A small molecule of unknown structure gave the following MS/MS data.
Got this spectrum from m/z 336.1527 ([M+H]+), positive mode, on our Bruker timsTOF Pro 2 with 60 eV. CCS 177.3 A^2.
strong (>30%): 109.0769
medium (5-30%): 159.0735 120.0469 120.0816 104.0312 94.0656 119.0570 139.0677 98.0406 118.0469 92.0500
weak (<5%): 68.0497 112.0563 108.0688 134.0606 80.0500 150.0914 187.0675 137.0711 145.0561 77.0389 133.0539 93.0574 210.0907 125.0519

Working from [M+H]+: M = 336.1527 - 1.0073 = 335.1454 Da.
Taking C17H19F2N3O2 from the 45 candidates at 10 ppm (+2.7 ppm error, RDBE 9).
Assign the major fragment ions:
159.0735 C7H9F2N2+, loss of C10H11NO2
134.0606 C8H8NO+, loss of C9H12F2N2O
94.0656 C6H8N+, loss of C11H12F2N2O2
92.0500 C6H6N+, loss of C11H14F2N2O2
68.0497 C4H6N+, loss of C13H14F2N2O2
Substructures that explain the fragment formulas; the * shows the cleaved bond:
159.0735 *Cc1c(C)nn(C(F)F)c1C
134.0606 *C1COc2ccccc2N1*
Confirmed: Cc1nn(C(F)F)c(C)c1CC(=O)N1c2ccccc2OCC1C (C17H19F2N3O2).
